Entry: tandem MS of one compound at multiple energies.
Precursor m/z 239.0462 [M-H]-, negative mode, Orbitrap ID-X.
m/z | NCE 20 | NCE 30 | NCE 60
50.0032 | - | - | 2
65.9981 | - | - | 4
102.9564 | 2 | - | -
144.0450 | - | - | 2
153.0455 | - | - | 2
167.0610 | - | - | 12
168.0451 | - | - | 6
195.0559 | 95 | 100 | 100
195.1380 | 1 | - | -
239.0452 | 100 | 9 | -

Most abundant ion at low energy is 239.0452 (C13H7N2O3-); at high energy it is 195.0559 (C12H7N2O-).
Q: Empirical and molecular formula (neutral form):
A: C13H8N2O3
Q: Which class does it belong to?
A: Phenanthrolines
Q: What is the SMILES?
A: O=C(O)c1c[nH]c2c(ccc3cccnc32)c1=O
Q: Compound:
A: 1,4-DPCA
